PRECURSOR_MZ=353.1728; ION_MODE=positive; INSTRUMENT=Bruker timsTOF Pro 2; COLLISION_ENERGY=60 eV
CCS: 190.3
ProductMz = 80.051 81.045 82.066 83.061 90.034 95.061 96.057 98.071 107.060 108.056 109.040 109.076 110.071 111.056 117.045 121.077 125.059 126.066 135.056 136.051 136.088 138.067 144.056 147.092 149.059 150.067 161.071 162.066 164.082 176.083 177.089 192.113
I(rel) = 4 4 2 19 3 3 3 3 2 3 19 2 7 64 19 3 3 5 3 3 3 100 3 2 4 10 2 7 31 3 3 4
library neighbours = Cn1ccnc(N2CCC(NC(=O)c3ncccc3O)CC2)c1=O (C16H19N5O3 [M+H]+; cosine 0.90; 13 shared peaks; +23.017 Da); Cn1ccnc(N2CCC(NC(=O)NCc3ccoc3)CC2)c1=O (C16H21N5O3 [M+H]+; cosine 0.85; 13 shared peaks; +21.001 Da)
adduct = [M+H]+
neutral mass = 352.1648
formula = C18H20N6O2
fragments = 164.082 C8H10N3O+; 138.067 C6H8N3O+; 111.056 C5H7N2O+
smiles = Cc1nc(C(=O)NC2CCN(c3nccn(C)c3=O)CC2)ccc1C#N
